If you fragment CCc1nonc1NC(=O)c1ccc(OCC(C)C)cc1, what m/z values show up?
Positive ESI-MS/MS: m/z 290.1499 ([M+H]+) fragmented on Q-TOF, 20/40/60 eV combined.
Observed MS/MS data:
121.0295,1000[C7H5O2+] 177.0923,828[C11H13O2+] 93.0341,156[C6H5O+] 290.1503,49[C15H20N3O3+]
